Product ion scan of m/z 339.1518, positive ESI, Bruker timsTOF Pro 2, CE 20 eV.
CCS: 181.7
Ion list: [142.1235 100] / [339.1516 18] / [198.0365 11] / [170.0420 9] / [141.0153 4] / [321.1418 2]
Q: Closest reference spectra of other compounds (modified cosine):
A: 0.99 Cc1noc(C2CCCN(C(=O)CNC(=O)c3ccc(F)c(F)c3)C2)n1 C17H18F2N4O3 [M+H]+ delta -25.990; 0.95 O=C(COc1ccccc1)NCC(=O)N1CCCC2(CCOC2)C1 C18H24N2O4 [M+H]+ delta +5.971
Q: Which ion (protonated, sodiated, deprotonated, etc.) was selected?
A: [M+H]+
Q: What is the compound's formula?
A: C17H20F2N2O3
Q: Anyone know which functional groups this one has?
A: amide, benzene ring, piperidine, aryl fluoride
Q: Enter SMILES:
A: O=C(NCC(=O)N1CCCC2COCCC21)c1cc(F)cc(F)c1
